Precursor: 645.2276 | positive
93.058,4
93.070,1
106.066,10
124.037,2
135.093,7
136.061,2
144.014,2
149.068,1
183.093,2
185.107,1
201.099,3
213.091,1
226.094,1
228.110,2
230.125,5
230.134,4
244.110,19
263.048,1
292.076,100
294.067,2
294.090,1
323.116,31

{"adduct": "[2M+H]+", "neutral_mass": "322.1100", "formula": "C14H18N4O3S", "precursor_ion": "C28H37N8O6S2+", "rdbe": "8", "groups": "amide; sulfonamide; pyridine", "name": "1-methyl-4-(methylsulfamoyl)-N-[2-(pyridin-3-yl)ethyl]-1H-pyrrole-2-carboxamide", "smiles": "CNS(=O)(=O)c1cc(C(=O)NCCc2cccnc2)n(C)c1", "instrument": "Bruker timsTOF Pro 2", "collision_energy": "60 eV", "ccs": "230.9"}
